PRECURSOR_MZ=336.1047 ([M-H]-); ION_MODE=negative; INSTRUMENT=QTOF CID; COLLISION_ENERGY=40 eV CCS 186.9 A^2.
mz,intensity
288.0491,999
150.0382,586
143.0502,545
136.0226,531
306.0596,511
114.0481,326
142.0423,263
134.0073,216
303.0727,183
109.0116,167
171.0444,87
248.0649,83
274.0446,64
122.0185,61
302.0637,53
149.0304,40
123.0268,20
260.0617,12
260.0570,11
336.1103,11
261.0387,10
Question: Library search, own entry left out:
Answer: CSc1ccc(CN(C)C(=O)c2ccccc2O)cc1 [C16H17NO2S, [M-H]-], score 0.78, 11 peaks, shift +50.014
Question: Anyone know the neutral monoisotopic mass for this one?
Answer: 337.1136
Question: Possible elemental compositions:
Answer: C12H18ClF2N5O2 (+0.8 ppm), C20H19NO2S (-5.0 ppm), C12H23ClF3NO2S (+8.8 ppm); 66 CHNOPSFCl formulas within 10 ppm
Question: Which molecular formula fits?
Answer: C20H19NO2S
Question: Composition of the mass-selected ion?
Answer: C20H18NO2S-
Question: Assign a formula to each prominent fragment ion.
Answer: 306.0596 C18H12NO2S-; 303.0727 C19H13NOS-; 288.0491 C18H10NOS-; 150.0382 C8H8NS-; 143.0502 C10H7O-; 142.0423 C10H6O-; 114.0481 C9H6-; 109.0116 C6H5S-
Question: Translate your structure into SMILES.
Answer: CSc1ccc(CN(C)C(=O)c2cc3ccccc3cc2O)cc1
